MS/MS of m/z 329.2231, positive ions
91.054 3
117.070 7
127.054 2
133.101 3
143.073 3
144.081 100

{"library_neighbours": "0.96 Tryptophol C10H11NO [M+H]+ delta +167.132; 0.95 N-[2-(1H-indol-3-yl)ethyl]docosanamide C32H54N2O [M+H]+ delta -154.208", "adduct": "[M+H]+", "neutral_mass": "328.2151", "formula": "C20H28N2O2", "diagnostic_ions": "91.054 = benzyl/tropylium", "groups": "carboxylic acid, secondary amine, benzene ring, indole", "smiles": "C1CCC(CCCC(=O)O)CC1NCCc1ccc2[nH]ccc2c1", "instrument": "Bruker timsTOF Pro 2", "collision_energy": "40 eV", "ccs": "175.1"}
